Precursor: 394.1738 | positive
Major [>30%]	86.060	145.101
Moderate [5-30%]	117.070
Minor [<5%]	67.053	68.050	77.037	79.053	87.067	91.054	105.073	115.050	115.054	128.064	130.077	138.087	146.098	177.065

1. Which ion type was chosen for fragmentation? [M+Na]+
2. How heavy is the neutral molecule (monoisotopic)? 371.1845
3. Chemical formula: C20H25N3O4
4. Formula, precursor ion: C20H25N3NaO4+
5. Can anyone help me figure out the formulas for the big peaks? 145.101 C11H13+, 117.070 C9H9+, 91.054 C7H7+, 86.060 C4H8NO+
6. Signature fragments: 91.054 = benzyl/tropylium
7. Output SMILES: COCc1nc(C2COCCN2C(=O)Cc2ccc3c(c2)CCCC3)no1
8. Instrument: Bruker timsTOF Pro 2
9. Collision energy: 60 eV
10. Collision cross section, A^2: 184.6
